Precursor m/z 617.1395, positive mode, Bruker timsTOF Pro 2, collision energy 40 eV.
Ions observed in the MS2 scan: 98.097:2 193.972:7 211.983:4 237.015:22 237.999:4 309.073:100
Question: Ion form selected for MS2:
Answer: [2M+H]+
Question: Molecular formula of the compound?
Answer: C14H16N2O2S2
Question: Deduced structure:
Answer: CCC1CN(C(=O)c2csc(-c3cccs3)n2)CCO1
